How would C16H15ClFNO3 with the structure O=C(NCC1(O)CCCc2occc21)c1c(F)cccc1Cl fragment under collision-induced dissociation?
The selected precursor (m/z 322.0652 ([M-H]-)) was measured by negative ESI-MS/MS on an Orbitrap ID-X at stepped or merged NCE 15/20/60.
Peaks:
41.9980 40 CNO-
128.9906 16 C6H3ClF-
192.0656 100 C10H10NO3-
302.0588 2 C16H13ClNO3-
322.0641 12 C16H14ClFNO3-
